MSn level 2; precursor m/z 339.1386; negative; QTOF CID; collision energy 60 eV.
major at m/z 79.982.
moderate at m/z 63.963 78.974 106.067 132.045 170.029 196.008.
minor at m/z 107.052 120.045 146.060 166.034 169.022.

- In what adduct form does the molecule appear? [M-H]-
- What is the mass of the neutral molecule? 340.1457
- Based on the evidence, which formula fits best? C16H24N2O4S
- Elemental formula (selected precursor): C16H23N2O4S-
- Which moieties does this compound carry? amide, alcohol, sulfonamide, benzene ring
- Assigned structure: Cc1c(C(=O)NCC2(O)CCCCCC2)cccc1S(N)(=O)=O
